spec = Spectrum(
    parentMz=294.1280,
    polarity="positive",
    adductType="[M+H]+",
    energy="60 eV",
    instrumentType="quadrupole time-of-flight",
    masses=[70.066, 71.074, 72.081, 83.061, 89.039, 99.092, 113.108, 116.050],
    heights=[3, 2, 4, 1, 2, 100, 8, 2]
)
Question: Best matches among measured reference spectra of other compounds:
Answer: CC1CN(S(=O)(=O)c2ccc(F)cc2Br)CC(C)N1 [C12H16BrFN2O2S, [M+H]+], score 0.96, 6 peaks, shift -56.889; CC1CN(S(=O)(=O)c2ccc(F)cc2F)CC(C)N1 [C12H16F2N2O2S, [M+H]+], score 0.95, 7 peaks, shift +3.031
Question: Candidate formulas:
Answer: C22H15N (+0.9 ppm), C8H18F3N3O5 (+3.0 ppm), C19H16FNO (-3.0 ppm), C14H19N3O2S (+3.2 ppm), C15H20NO3P (+9.0 ppm); 28 CHNOPSFCl formulas within 10 ppm
Question: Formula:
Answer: C14H19N3O2S
Question: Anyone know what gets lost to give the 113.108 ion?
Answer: C8H7NO2S
Question: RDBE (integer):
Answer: 7
Question: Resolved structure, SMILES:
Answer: Cc1ccc(C#N)cc1S(=O)(=O)N1CC(C)NC(C)C1
